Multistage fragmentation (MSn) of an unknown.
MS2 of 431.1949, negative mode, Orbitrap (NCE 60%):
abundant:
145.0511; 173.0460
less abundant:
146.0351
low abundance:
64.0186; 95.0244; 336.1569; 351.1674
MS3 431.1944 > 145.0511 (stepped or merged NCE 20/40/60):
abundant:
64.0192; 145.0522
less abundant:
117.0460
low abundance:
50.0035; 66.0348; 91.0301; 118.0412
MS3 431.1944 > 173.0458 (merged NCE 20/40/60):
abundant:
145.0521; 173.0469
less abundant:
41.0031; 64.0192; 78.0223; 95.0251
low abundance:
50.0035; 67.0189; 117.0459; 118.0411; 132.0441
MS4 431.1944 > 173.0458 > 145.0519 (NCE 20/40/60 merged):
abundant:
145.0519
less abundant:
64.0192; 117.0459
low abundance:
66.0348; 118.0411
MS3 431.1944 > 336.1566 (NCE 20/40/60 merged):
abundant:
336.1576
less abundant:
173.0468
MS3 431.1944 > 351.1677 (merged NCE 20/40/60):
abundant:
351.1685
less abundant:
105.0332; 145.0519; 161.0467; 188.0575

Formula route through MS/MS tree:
C22H23N8O2- -(C15H18N4O2)-> C7H5N4-
C22H23N8O2- -(C14H18N4O)-> C8H5N4O- -(CO)-> C7H5N4-
C22H23N8O2- -(C5H5NO)-> C17H18N7O-
C22H23N8O2- -(C5H4O)-> C17H19N8O-
Adduct: [M-H]-
Formula: C22H24N8O2
Smiles: O=C(CCc1nnc2ccc(NCc3ccco3)nn12)N1CCN(c2ccccn2)CC1
